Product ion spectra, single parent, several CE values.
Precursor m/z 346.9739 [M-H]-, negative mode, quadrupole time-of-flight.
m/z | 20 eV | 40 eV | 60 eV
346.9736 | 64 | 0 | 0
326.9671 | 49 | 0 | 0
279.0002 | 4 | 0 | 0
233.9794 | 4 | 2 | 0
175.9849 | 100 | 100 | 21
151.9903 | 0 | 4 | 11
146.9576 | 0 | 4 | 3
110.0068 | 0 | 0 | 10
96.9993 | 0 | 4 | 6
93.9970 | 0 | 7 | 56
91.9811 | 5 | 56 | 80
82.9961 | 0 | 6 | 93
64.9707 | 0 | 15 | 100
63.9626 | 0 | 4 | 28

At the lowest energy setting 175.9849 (C5H6NO2S2-) is the base peak; at the highest, 64.9707 (HO2S-) is.
Fragment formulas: 326.9671 C12H8ClN2O3S2-, 175.9849 C5H6NO2S2-, 151.9903 C7H3ClNO-, 93.9970 CH4NO2S-, 91.9811 CH2NO2S-, 82.9961 C4H3S-, 64.9707 HO2S-, 63.9626 O2S-
Formula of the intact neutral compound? C12H10ClFN2O3S2
Suggested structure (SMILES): N(C(=O)c1cc(S(=O)(=O)NC)cs1)c1ccc(Cl)cc1F
